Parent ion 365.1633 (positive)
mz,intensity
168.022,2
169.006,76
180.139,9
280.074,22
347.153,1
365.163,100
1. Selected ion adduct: [M+H]+
2. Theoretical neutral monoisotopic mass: 364.1554
3. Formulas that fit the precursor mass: C19H25ClN2O3 (+1.8 ppm), C15H29N2O4PS (-7.0 ppm), C18H22F2N4S (+7.4 ppm), C11H26F2N4O5S (-8.7 ppm); 80 CHNOPSFCl formulas within 10 ppm
4. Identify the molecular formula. C19H25ClN2O3
5. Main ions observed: 280.074 C14H15ClNO3+; 180.139 C11H18NO+; 169.006 C8H6ClO2+
6. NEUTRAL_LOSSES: C5H11N (piperidine) to 280.074
7. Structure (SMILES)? COc1cc(Cl)ccc1C(=O)NC1CCC(C(=O)N2CCCCC2)C1
8. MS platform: Bruker timsTOF Pro 2
9. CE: 20 eV
10. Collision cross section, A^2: 191.3
